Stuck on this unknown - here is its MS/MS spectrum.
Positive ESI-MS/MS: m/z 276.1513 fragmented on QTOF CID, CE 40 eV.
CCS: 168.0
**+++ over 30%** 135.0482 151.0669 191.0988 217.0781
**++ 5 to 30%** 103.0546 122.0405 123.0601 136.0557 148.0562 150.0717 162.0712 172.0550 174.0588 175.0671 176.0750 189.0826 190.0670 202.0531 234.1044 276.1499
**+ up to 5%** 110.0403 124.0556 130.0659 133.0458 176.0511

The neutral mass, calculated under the [M+H]+ assumption, is 276.1513 - 1.0073 = 275.1440 Da.
13 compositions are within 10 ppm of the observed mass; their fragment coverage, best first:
C15H18FN3O +2.3 ppm, 99%
C8H15F2N9 +7.9 ppm, 88%
C10H21N5O2S +8.8 ppm, 79%
Consensus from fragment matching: C15H18FN3O (+2.3 ppm error, RDBE 8).
Given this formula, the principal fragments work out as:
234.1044 C12H13FN3O+, loss of propene (C3H6)
217.0781 C12H10FN2O+, loss of C3H9N
191.0988 C11H12FN2+, loss of C4H7NO
189.0826 C11H10FN2+, loss of C4H9NO
176.0750 C10H9FN2+, loss of C5H10NO
175.0671 C10H8FN2+, loss of C5H11NO
174.0588 C10H7FN2+, loss of C5H12NO
172.0550 C11H7FN+, loss of C4H12N2O
Correct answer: Cc1nn(-c2ccc(F)cc2)c(C)c1C(=O)NC(C)C with formula C15H18FN3O
